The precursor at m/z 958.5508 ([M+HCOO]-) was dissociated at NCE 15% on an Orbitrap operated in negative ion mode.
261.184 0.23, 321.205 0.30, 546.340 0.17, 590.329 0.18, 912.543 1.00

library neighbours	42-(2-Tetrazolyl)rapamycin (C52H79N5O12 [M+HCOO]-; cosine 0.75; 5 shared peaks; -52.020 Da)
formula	C51H79NO13
